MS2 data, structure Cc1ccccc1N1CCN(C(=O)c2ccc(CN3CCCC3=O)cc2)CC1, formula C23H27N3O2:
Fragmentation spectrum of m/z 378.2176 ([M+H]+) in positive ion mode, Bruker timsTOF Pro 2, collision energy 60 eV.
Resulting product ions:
+, 0-5%: 105.0706; 131.0857
++, 5-30%: 77.0393; 98.0608; 105.0339; 106.0653; 117.0578; 117.0701; 118.0658; 129.0702; 130.0667; 131.0731; 132.0810; 134.0605; 146.0604; 146.0969
+++, 30-100%: 89.0391; 91.0548; 174.0917; 202.0866
